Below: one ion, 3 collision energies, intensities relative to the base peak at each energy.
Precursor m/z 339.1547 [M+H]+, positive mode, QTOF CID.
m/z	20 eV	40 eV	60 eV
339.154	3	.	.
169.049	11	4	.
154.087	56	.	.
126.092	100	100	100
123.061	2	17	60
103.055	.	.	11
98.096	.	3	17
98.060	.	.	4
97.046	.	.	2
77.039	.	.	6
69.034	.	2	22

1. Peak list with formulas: 169.049 C9H10FS+, 154.087 C8H12NO2+, 126.092 C7H12NO+, 123.061 C8H8F+, 103.055 C8H7+, 98.096 C6H12N+, 69.034 C4H5O+
2. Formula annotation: C17H23FN2O2S
3. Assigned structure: CCC(C(=O)NCc1ccc(F)cc1CSC)N1CCCC1=O
